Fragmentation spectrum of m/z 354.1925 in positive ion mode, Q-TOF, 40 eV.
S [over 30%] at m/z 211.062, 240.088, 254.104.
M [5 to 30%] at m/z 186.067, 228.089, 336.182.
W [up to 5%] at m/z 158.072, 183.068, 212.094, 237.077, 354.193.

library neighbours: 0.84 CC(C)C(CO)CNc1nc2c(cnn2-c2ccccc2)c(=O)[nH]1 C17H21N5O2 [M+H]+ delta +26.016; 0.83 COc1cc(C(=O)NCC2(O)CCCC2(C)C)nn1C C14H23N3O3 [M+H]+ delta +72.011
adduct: [M+H]+
neutral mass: 353.1852
candidate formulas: C19H23N5O2 (+0.1 ppm), C17H28N3O3P (-4.5 ppm), C16H27N5O2S (-9.4 ppm), C16H33ClNO3P (-9.7 ppm); 31 CHNOPSFCl formulas within 10 ppm
formula: C19H23N5O2
smiles: O=c1[nH]c(NCC(O)C2CCCCC2)nc2c1cnn2-c1ccccc1
